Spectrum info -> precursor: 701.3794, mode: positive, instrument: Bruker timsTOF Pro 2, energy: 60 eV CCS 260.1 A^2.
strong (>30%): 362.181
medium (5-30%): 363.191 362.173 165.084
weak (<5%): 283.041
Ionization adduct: [2M+Na]+. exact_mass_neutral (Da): 339.1947. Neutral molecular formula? C20H25N3O2.
